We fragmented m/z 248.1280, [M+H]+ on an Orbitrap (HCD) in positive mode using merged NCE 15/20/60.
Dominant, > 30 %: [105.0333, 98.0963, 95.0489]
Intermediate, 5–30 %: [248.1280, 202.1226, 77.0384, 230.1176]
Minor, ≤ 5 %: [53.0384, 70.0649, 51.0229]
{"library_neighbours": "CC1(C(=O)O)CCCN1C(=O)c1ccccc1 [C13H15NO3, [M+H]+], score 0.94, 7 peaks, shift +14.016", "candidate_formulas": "C12H19F2NS (+0.4 ppm), C14H17NO3 (-0.5 ppm), C7H17N7OS (-3.3 ppm), C9H17F4NO2 (+4.8 ppm); 6 CHNOPSFCl formulas within 5 ppm", "formula": "C14H17NO3", "precursor_ion": "C14H18NO3+", "diagnostic_ions": "105.0333 = benzoyl, 77.0384 = phenyl", "rdbe": "7", "groups": "carboxylic acid; amide; benzene ring; piperidine", "smiles": "O=C(O)C1(C)CCCCN1C(=O)c1ccccc1"}
